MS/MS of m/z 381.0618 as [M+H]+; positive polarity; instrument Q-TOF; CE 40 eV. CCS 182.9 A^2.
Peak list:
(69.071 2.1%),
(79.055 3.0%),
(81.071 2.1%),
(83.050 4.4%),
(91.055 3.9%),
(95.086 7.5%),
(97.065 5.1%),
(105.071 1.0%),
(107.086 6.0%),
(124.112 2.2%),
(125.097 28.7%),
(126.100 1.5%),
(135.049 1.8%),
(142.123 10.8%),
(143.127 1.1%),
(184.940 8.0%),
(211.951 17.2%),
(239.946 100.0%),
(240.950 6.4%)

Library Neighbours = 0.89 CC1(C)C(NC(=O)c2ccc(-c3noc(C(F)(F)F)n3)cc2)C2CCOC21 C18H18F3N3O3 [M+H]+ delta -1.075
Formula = C17H18BrFN2O2
Smiles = CC1(C)C(NC(=O)c2cc3c(F)cc(Br)cc3[nH]2)C2CCOC21
